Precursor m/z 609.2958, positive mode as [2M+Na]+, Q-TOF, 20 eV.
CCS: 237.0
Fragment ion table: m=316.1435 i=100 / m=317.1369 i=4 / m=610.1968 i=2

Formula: C15H20FN3O2
Precursor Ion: C30H40F2N6NaO4+
